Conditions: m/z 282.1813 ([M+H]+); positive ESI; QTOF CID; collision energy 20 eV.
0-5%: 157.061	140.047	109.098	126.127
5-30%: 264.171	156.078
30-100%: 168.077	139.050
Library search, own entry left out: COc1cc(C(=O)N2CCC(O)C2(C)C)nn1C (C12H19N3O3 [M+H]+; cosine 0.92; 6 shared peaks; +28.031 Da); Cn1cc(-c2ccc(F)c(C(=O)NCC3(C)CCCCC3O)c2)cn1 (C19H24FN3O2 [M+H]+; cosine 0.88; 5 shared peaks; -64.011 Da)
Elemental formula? C14H23N3O3
MS2 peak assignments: 264.171 C14H22N3O2+; 168.077 C7H10N3O2+; 156.078 C6H10N3O2+; 139.050 C6H7N2O2+
Neutral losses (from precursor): H2O (water) to 264.171
2D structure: c1c(C(=O)NCC2(O)CCCC2(C)C)nn(C)c1OC
Compound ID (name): N-[(1-hydroxy-2,2-dimethylcyclopentyl)methyl]-5-methoxy-1-methyl-1H-pyrazole-3-carboxamide
